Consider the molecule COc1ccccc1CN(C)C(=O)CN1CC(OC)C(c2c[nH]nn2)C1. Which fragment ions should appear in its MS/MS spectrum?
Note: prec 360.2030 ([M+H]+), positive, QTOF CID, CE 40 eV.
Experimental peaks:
Large (above 30% of base peak) at m/z 181.109.
Medium (5-30%) at m/z 91.055	94.066	122.085	124.076	149.083.
Small (below 5%) at m/z 92.052.
